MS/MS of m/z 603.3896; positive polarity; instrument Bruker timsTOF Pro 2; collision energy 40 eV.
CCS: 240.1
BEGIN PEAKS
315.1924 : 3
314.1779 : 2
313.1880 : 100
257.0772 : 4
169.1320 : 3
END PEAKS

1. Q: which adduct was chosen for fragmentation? [2M+Na]+
2. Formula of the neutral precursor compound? C17H26N2O2
3. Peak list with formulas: 313.1880 C17H26N2NaO2+; 169.1320 C7H18N2NaO+
4. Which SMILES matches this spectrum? Cc1ccc(OCCCC(=O)N2CCCC(N)C2)cc1C
